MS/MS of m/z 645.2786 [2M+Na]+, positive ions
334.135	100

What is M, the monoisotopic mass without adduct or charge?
311.1445
State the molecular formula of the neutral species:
C15H19F2N3O2
Sum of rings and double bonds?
7
Which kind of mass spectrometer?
Bruker timsTOF Pro 2
Energy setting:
20 eV
Collision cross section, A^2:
241.0
